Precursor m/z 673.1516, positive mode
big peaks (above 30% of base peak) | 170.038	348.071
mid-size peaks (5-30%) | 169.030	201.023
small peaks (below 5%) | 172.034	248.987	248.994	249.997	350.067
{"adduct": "[2M+Na]+", "formula": "C15H19NO3S2", "smiles": "Cc1oc(-c2ccsc2)nc1CS(=O)CC1CCCCO1", "instrument": "Bruker timsTOF Pro 2", "collision_energy": "60 eV", "ccs": "249.9"}
